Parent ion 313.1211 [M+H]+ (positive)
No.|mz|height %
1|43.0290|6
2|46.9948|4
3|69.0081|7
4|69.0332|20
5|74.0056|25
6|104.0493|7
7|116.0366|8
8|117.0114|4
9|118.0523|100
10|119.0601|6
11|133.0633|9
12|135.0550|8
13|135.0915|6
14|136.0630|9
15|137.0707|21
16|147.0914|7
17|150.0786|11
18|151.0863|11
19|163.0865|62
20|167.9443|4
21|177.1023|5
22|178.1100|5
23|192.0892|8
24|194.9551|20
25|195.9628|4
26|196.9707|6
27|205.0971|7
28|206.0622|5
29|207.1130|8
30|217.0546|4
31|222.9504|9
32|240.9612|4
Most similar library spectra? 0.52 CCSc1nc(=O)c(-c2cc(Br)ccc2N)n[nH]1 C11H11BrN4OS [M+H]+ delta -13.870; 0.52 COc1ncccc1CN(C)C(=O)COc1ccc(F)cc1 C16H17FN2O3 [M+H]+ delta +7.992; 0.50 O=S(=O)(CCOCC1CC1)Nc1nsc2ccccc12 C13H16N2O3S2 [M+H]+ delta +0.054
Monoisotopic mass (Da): 312.1144
Based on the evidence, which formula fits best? C14H20N2O4S
Instrument: Orbitrap ID-X
Energy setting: NCE 60
